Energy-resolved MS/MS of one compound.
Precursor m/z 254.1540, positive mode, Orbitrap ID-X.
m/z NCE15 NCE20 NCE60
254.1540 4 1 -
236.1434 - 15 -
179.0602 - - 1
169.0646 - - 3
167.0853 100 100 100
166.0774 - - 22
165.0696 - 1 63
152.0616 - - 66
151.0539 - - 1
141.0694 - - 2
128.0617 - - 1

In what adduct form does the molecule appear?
[M+H]+
State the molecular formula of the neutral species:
C17H19NO
In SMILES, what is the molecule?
CC1C(O)CN1C(c1ccccc1)c1ccccc1
